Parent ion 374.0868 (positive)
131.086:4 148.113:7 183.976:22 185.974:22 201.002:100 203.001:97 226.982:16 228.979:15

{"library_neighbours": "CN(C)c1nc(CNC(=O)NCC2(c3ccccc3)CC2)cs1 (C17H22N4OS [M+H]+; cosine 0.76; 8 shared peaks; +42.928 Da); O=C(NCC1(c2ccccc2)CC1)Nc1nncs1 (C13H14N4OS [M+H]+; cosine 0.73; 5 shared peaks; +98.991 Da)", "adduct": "[M+H]+", "formula": "C18H20BrN3O", "precursor_ion": "C18H21BrN3O+", "fragments": "226.982 C8H8BrN2O+; 201.002 C7H10BrN2+; 183.976 C7H7BrN+", "smiles": "CC(NC(=O)NC1(C)Cc2ccccc2C1)c1ccc(Br)cn1", "instrument": "Bruker timsTOF Pro 2", "collision_energy": "20 eV", "ccs": "178.8"}
